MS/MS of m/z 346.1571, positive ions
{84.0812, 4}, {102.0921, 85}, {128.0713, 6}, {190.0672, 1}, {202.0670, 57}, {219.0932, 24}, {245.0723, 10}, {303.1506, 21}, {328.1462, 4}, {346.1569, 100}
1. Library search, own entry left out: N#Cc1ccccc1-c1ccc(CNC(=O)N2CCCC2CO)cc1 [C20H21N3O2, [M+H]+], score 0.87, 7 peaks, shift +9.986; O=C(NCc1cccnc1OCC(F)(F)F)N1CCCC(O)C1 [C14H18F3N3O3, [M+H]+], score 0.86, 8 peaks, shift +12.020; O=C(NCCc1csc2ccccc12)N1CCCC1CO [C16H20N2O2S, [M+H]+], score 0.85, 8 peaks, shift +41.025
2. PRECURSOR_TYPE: [M+H]+
3. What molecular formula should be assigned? C18H20FN3O3
4. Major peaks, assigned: 245.0723 C13H10FN2O2+, 219.0932 C12H12FN2O+, 202.0670 C12H9FNO+, 128.0713 C6H10NO2+, 102.0921 C5H12NO+
5. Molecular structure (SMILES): O=C(NCc1ccc(Oc2cccnc2)c(F)c1)N1CCCC1CO
6. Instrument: Bruker timsTOF Pro 2
7. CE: 20 eV
8. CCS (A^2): 172.6
